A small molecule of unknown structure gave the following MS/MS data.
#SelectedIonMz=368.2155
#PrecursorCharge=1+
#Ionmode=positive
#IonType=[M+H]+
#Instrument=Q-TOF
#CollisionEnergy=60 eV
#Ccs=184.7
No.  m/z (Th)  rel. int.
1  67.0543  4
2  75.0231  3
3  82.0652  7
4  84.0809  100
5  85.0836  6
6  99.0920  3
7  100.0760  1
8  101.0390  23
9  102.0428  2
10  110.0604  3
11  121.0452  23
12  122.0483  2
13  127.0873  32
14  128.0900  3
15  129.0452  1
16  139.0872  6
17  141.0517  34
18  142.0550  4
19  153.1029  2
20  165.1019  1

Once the [M+H]+ adduct is accounted for, M = 368.2155 - 1.0073 = 367.2082 Da.
36 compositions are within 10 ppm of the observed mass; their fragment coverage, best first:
C19H27F2N3O2 +3.0 ppm, 96%
C14H25N9O3 +0.5 ppm, 95%
C18H29N3O5 -6.8 ppm, 85%
In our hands C19H27F2N3O2 and C14H25N9O3 covered the product ions equally; we went with C19H27F2N3O2 (+3.0 ppm, RDBE 7).
How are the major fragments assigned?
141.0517 C8H7F2+, loss of C11H21N3O2
127.0873 C6H11N2O+, loss of C13H17F2NO
121.0452 C8H6F+, loss of C11H22FN3O2
101.0390 C8H5+, loss of C11H23F2N3O2
99.0920 C5H11N2+, loss of C14H17F2NO2
84.0809 C5H10N+, loss of C14H18F2N2O2; tetrahydropyridinium (piperidine type)
82.0652 C5H8N+, loss of C14H20F2N2O2
67.0543 C5H7+, loss of C14H21F2N3O2
Which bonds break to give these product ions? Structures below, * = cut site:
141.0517 *C(C)c1ccc(F)cc1F
99.0920 *NC1CCCN(*)C1
84.0809 *C1CCCN(*)C1
82.0652 *C1CCCN(*)C1
What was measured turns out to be CC(NC(=O)N1CCCC(NC2CCOCC2)C1)c1ccc(F)cc1F, i.e. C19H27F2N3O2.
